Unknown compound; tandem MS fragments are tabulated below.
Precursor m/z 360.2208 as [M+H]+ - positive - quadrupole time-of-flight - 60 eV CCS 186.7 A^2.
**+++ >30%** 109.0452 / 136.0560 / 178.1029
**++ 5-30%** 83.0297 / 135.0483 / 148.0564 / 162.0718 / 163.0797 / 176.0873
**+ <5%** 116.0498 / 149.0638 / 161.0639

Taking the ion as [M+H]+, the neutral mass is 360.2208 - 1.0073 = 359.2135 Da.
28 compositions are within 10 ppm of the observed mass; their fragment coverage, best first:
C19H26FN5O +3.9 ppm, 100%
C16H27F2N5O2 +0.7 ppm, 87%
C17H31FN3O2P -0.7 ppm, 87%
The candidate C19H26FN5O wins on explained fragment intensity; error +3.9 ppm, RDBE 9.
Observed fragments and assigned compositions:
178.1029 C11H13FN+, loss of C8H14N4O
176.0873 C11H11FN+, loss of C8H16N4O
163.0797 C10H10FN+, loss of C9H17N4O
162.0718 C10H9FN+, loss of C9H18N4O
149.0638 C9H8FN+, loss of C10H19N4O
148.0564 C9H7FN+, loss of C10H20N4O
136.0560 C8H7FN+, loss of C11H20N4O
135.0483 C8H6FN+, loss of C11H21N4O
109.0452 C7H6F+, loss of C12H21N5O; fluorobenzyl
Which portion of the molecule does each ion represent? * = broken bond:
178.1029 *Cc1c(F)cccc1N1CCCC1
176.0873 *Cc1c(F)cccc1N1CCCC1
163.0797 *c1c(F)cccc1N1CCCC1
162.0718 *c1c(F)cccc1N1CCCC1
The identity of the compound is OC1CC(c2nnc[nH]2)CC1CNCc1c(F)cccc1N1CCCC1, formula C19H26FN5O.
